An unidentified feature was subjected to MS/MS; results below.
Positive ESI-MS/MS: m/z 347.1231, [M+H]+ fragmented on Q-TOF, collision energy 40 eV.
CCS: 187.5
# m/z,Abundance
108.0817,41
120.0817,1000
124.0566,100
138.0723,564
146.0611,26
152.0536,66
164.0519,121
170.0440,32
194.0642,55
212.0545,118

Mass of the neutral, [M+H]+ basis: 347.1231 - 1.0073 = 346.1158 Da
formula_candidates=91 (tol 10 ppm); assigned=C18H19FN2O2S; error=+2.0 ppm; rdbe=10
Going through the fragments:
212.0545 C10H11FNOS+, loss of C8H9NO
170.0440 C8H9FNS+, loss of C10H11NO2
164.0519 C9H10NS+, loss of C9H10FNO2
138.0723 C8H9FN+, loss of C10H11NO2S
124.0566 C7H7FN+, loss of C11H13NO2S
Here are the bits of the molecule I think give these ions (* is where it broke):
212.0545 *CSCC(=O)Nc1cc(F)ccc1C
124.0566 *Nc1cc(F)ccc1C
Best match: Cc1ccc(NC(=O)CSCC(=O)Nc2cc(F)ccc2C)cc1 [C18H19FN2O2S]
